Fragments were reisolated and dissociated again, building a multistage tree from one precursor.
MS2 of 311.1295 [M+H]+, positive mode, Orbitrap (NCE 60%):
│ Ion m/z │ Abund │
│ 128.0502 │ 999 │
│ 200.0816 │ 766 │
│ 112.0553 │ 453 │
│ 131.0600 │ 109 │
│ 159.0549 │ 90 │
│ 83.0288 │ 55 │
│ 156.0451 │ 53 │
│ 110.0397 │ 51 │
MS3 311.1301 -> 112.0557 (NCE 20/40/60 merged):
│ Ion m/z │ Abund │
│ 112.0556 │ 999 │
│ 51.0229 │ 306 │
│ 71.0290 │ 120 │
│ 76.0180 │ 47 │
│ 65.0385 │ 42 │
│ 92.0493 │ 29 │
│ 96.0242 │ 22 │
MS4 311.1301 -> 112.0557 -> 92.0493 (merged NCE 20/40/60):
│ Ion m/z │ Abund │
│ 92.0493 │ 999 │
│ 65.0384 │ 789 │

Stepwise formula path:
C17H16FN4O+ -(C11H9N3O)-> C6H7FN+ -(FH)-> C6H6N+
{"formula": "C17H15FN4O", "smiles": "Cc1cc(NC(=O)c2ccc(F)c(C)n2)n(-c2ccccc2)n1"}
